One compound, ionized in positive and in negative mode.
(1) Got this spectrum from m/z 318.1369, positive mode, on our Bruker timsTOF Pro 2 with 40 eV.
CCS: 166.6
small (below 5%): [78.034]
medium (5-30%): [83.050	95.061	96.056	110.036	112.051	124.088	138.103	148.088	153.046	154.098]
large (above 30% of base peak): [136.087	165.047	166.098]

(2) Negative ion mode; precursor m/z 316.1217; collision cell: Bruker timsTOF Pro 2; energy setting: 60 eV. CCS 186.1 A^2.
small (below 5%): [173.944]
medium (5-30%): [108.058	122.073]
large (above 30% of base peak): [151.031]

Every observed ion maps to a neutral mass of 317.1296 from 318.1369 as [M+H]+; 317.1290 from 316.1217 as [M-H]-.
Molecular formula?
C15H16FN5O2
Q: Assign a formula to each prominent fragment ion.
from the [M-H]- precursor, 151.031 C7H4FN2O-
Deduced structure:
Cc1nnc(C2OCCC2CNc2nc3c(F)cccc3o2)[nH]1
Record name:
4-fluoro-N-{[(2S,3S)-2-(5-methyl-4H-1,2,4-triazol-3-yl)oxolan-3-yl]methyl}-1,3-benzoxazol-2-amine
